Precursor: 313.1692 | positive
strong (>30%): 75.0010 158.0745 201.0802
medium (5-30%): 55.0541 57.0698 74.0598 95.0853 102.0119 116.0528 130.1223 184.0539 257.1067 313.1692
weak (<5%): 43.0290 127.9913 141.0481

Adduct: [M+H]+
Neutral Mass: 312.1620
Candidate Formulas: C14H24N4O2S (-0.2 ppm), C14H30ClO3P (-0.6 ppm), C12H18F2N8 (-1.0 ppm), C9H25ClN8S (+2.5 ppm), C16H25ClN2O2 (+4.7 ppm); 14 CHNOPSFCl formulas within 5 ppm
Formula: C14H24N4O2S
Rdbe: 5
Smiles: CC1(C)CC(NC(=O)Nc2nnc(C(C)(C)C)s2)CCO1
Instrument: Orbitrap ID-X
Collision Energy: NCE 20/30/60 merged
